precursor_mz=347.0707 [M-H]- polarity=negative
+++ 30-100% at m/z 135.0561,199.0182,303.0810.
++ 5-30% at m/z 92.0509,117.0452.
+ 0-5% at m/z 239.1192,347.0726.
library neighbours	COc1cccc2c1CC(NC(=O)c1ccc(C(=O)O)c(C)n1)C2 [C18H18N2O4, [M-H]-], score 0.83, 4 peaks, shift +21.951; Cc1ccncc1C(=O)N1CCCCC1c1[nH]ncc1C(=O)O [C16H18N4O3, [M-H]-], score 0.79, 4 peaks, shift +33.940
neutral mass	348.0780
candidate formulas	C16H16N2O5S (0.0 ppm), C10H18F2N2O7S (-6.6 ppm), C18H14F2O5 (-8.5 ppm); 116 CHNOPSFCl formulas within 10 ppm
formula	C16H16N2O5S
fragments	303.0810 C15H15N2O3S-; 199.0182 C7H7N2O3S-; 92.0509 C6H6N-
smiles	NC(=O)c1ccc(S(=O)(=O)NCc2ccccc2CC(=O)O)cc1
instrument	Bruker timsTOF Pro 2
collision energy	20/40/60 eV combined
ccs	168.5
